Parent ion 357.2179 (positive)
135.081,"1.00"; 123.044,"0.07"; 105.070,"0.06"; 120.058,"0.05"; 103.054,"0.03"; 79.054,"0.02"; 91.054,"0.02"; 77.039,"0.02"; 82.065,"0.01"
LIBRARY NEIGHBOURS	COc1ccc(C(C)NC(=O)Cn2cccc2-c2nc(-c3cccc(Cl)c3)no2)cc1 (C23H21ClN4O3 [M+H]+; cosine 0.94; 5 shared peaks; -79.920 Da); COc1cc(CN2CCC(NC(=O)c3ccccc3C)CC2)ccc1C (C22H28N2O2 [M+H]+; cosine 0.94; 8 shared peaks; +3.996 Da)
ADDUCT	[M+H]+
NEUTRAL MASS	356.2100
FORMULA	C21H28N2O3
DIAGNOSTIC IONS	91.054 = benzyl/tropylium
RDBE	9
SMILES	COc1cc(CN2CCC(NC(=O)c3cc(C)oc3C)CC2)ccc1C
INSTRUMENT	Bruker timsTOF Pro 2
COLLISION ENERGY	40 eV
CCS	191.6
